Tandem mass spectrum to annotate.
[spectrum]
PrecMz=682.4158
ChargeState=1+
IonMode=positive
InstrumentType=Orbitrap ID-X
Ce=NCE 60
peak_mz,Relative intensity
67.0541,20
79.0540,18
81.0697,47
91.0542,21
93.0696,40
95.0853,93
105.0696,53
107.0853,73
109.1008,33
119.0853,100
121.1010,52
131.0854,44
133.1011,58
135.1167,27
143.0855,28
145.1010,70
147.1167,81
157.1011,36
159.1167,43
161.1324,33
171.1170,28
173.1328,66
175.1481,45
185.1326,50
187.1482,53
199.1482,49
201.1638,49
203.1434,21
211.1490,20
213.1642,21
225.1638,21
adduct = [M+NH4]+
formula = C36H56O11
name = Ilexsaponin A1
smiles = CC1CCC2(C(=O)OC3OC(CO)C(O)C(O)C3O)CCC3(C)C(=CCC4C5(C)CCC(O)C(C)(C(=O)O)C5CCC43C)C2C1(C)O
